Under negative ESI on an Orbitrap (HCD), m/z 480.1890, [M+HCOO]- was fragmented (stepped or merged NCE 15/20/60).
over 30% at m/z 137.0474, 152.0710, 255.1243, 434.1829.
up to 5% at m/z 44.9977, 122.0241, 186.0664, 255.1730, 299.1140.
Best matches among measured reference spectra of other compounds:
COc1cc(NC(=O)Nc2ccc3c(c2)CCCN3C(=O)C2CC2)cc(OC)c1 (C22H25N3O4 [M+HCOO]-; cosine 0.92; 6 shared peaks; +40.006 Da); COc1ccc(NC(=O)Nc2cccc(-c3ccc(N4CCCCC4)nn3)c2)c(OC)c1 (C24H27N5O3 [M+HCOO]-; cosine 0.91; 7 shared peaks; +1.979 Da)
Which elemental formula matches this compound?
C23H25N5O4
Determine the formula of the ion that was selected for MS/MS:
C24H26N5O6-
What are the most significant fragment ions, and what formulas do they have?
434.1829 C23H24N5O4-, 152.0710 C8H10NO2-
Determine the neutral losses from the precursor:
CH2O2 (formic acid from the adduct) to 434.1829
Which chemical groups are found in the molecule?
methoxy, urea, benzene ring, morpholine
Structure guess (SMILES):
COc1cc(NC(=O)Nc2cccc(-c3ccc(N4CCOCC4)nn3)c2)cc(OC)c1
Title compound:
3-(3,5-DIMETHOXYPHENYL)-1-{3-[6-(MORPHOLIN-4-YL)PYRIDAZIN-3-YL]PHENYL}UREA
